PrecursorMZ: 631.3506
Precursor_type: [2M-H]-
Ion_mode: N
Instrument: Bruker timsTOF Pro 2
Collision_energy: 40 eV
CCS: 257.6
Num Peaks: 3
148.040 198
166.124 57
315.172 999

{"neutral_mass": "316.1787", "formula": "C18H24N2O3", "precursor_ion": "C36H47N4O6-", "fragments": "315.172 C18H23N2O3-; 166.124 C10H16NO-; 148.040 C8H6NO2-", "rdbe": "8", "smiles": "CC(C)=CC1C(C(=O)NC(Cc2ccncc2)C(=O)O)C1(C)C"}
